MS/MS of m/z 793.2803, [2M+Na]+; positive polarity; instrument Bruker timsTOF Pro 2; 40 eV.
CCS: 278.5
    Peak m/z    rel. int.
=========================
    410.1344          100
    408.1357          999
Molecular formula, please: C20H23N3O3S
